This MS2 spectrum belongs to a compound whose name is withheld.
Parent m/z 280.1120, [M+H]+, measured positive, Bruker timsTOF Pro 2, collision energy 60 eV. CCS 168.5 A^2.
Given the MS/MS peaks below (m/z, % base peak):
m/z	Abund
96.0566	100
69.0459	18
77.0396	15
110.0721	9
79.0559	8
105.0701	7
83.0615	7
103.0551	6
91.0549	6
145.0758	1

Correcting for [M+H]+, the parent compound comes out at 280.1120 - 1.0073 = 279.1047 Da.
Accurate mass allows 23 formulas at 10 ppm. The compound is C13H17N3O2S (+2.1 ppm, 7 rings plus double bonds).
Proposed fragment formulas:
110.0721 C5H8N3+, loss of C8H10O2S
105.0701 C8H9+, loss of C5H9N3O2S
96.0566 C4H6N3+, loss of C9H12O2S
77.0396 C6H5+, loss of C7H13N3O2S; phenyl
69.0459 C3H5N2+, loss of C10H13NO2S
Each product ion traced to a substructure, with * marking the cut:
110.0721 *Nc1cnn(CC)c1
105.0701 *c1ccc(C)cc1C
96.0566 *Cn1cc(N*)cn1
69.0459 *c1cnn(*)c1
Structure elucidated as c1(C)cc(C)ccc1S(=O)(=O)Nc1cnn(CC)c1; its formula is C13H17N3O2S.
